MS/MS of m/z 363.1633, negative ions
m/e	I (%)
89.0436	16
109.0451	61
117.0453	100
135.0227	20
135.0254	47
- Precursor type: [M-H]-
- Neutral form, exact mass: 364.1699
- So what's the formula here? C21H21FN4O
- Loss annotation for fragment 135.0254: C13H16N4
- Tentative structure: O=C(Cc1ccc(F)cc1)Nc1ccc(-c2nnc3n2CCCCC3)cc1
- Instrument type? Bruker timsTOF Pro 2
- Energy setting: 60 eV
- CCS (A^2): 201.6
